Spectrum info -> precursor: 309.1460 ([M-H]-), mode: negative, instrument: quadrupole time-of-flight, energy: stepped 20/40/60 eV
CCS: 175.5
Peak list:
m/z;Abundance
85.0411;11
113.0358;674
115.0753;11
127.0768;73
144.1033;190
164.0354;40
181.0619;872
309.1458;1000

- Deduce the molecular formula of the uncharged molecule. C15H22N2O5
- What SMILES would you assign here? CC(C)CC(CNC(=O)C(C)NC(=O)c1ccco1)C(=O)O
